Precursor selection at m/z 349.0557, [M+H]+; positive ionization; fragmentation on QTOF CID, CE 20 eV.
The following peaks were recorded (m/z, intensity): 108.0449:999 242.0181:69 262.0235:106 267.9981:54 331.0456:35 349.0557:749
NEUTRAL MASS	348.0473
PRECURSOR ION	C16H18BrN2O2+
FRAGMENTS	267.9981 C11H11BrNO2+; 242.0181 C10H13BrNO+; 108.0449 C6H6NO+
FORMULA	C16H17BrN2O2
RDBE	9
GROUPS	amide; benzene ring; morpholine; aryl bromide
SMILES	Cc1[nH]ccc1C(=O)N1CCOC(c2cccc(Br)c2)C1
